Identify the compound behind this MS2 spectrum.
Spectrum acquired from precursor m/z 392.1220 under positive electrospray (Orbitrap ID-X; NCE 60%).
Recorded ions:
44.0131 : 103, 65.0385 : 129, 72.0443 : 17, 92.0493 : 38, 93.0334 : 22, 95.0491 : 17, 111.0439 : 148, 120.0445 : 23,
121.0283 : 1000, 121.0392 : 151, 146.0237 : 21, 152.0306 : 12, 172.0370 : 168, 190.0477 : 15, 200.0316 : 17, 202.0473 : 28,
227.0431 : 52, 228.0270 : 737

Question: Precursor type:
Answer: [M+H]+
Question: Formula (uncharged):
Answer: C19H16F3N3O3
Question: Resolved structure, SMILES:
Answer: CCNC(=O)c1ccc(NC(=O)c2cc3c(C(F)(F)F)cc(C)nc3o2)cc1
